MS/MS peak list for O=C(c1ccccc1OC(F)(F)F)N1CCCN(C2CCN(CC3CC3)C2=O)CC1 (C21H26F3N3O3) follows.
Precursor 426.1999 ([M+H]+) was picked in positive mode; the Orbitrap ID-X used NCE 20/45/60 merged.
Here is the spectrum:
strong (>30%): 189.0157 246.0734 426.1996
medium (5-30%): 55.0541 56.0494 84.0806 123.0239 174.0912 258.0735 315.1313
weak (<5%): 123.0349 272.0892
